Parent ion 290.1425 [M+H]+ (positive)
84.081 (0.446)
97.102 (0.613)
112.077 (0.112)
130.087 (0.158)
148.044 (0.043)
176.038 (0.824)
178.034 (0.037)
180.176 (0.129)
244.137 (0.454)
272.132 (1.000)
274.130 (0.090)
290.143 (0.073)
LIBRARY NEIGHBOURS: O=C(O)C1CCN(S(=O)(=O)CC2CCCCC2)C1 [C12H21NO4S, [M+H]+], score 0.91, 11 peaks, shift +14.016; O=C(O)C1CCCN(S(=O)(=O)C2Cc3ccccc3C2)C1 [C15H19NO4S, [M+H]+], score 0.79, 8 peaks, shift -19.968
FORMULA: C13H23NO4S
RDBE: 3
SMILES: N1(S(=O)(=O)CC2CCCCC2)CC(C)C(C(=O)O)C1
INSTRUMENT: Bruker timsTOF Pro 2
COLLISION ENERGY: 20 eV
CCS: 165.0
